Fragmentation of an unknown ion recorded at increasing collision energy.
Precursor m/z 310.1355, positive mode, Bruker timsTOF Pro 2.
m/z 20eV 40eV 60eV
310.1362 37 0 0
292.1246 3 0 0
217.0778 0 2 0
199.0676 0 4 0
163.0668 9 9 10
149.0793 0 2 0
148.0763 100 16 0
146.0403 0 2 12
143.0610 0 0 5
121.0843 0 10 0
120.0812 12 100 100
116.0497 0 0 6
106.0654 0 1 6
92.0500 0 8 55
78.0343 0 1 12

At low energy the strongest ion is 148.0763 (C9H10NO+), but at high energy 120.0812 (C8H10N+) outgrows it.
ADDUCT: [M+H]+
FRAGMENTS: 163.0668 C9H8FN2+, 148.0763 C9H10NO+, 146.0403 C9H5FN+, 120.0812 C8H10N+, 92.0500 C6H6N+, 78.0343 C5H4N+
FORMULA: C18H16FN3O
SMILES: Fc1cccc2cc(NC(=O)CCCc3ccccn3)cnc12
